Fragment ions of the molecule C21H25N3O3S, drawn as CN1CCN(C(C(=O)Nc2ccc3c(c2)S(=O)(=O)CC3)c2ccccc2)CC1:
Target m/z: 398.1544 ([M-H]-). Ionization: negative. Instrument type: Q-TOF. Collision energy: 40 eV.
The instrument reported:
30-100%: 144.0471 [C9H6NO-], 182.0273 [C8H8NO2S-], 208.0065 [C9H6NO3S-], 298.0551 [C16H12NO3S-]
5-30%: 149.9939, 267.0778, 398.1566 [C21H24N3O3S-]
